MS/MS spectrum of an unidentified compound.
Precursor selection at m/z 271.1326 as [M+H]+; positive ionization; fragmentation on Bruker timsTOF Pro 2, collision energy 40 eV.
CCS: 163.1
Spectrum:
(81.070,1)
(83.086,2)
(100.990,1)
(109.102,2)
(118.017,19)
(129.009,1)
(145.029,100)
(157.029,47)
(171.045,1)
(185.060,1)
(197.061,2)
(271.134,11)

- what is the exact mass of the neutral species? 270.1247
- Molecular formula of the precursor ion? C12H20ClN4O+
- Assign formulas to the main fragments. 157.029 C5H6ClN4+; 145.029 C4H6ClN4+
- Fragment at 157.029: C5H6ClN4+
- Product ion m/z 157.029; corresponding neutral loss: C7H14O
- Give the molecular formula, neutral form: C12H19ClN4O
- Rings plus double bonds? 5
- Functional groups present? aniline nitrogen; pyrimidine; aryl chloride
- Translate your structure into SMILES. CC(C)C1OCCC1CNc1ncnc(N)c1Cl
